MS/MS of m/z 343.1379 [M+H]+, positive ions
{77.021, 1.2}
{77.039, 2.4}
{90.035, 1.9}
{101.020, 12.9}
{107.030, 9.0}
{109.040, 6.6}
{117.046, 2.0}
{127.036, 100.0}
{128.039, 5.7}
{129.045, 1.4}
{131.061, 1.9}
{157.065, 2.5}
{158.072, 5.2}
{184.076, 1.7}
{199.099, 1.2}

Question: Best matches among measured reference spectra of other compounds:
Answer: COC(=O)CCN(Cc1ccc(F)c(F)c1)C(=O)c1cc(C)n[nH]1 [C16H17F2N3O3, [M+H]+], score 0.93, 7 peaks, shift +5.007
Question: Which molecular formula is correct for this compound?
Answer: C18H16F2N4O
Question: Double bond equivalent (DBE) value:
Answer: 12
Question: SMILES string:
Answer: CN(Cc1ccc(F)c(F)c1)C(=O)c1ccc(-c2ncn(C)n2)cc1
Question: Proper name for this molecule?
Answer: N-[(3,4-difluorophenyl)methyl]-N-methyl-4-(1-methyl-1H-1,2,4-triazol-3-yl)benzamide
Question: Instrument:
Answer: Bruker timsTOF Pro 2
Question: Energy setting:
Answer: 60 eV
Question: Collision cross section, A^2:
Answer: 183.9
